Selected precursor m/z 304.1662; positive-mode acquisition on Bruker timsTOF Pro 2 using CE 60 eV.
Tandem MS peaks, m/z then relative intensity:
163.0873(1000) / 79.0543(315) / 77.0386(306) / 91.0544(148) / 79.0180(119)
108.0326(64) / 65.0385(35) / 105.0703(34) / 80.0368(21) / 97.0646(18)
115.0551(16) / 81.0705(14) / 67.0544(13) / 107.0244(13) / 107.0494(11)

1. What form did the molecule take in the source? [M+H]+
2. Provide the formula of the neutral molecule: C16H21N3O3
3. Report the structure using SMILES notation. CC1CCCc2cc(C(=O)NC3CC(C(=O)O)C4CC34)nn21
